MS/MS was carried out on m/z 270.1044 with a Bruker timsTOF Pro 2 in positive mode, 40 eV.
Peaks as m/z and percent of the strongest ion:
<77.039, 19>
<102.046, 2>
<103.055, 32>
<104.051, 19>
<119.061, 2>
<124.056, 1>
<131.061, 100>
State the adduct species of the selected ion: [M+H]+
Mass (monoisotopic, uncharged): 269.0964
Identify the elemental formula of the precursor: C15H13FN3O+
Main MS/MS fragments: 131.061 C8H7N2+
Fragment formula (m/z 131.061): C8H7N2+
The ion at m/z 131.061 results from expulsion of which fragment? C7H6FNO
Proposed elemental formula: C15H12FN3O
Equivalents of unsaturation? 11
Moieties: amide; benzene ring; pyrazole; aryl fluoride
Can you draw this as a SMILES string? O=C(Cn1ncc2ccccc21)Nc1ccc(F)cc1
